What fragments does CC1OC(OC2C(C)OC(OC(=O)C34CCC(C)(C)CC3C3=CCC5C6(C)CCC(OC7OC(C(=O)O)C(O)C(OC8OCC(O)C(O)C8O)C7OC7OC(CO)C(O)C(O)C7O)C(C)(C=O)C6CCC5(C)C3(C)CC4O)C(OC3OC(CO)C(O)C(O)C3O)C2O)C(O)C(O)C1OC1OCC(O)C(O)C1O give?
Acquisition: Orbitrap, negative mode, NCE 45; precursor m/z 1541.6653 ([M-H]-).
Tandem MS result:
113.024	100 "C5H5O3-"
71.013	69 "C3H3O2-"
101.024	51 "C4H5O3-"
89.024	49 "C3H5O3-"
85.029	37 "C4H5O2-"
